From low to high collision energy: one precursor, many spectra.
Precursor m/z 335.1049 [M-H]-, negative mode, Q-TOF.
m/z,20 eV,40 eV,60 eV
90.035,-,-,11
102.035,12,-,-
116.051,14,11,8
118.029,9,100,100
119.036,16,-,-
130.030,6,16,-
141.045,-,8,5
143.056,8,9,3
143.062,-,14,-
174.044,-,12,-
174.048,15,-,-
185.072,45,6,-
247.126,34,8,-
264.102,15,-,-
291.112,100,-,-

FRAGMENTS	264.102 C17H14NO2-; 247.126 C17H15N2-; 185.072 C11H9N2O-; 174.044 C9H6N2O2-; 143.062 C9H7N2-; 130.030 C8H4NO-; 118.029 C7H4NO-; 116.051 C8H6N-
FORMULA	C19H16N2O4
SMILES	O=C(O)C1c2ccccc2CCN1C(=O)Cc1noc2ccccc12
